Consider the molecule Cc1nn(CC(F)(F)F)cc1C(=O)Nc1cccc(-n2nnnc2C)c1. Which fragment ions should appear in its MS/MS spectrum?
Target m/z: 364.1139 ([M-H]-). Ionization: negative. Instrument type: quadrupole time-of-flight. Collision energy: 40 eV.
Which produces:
145.0643:17 146.0717:7 158.0361:10 163.0488:23[C6H6F3N2-] 172.0518:100 296.0969:20 320.0771:32 321.0948:16
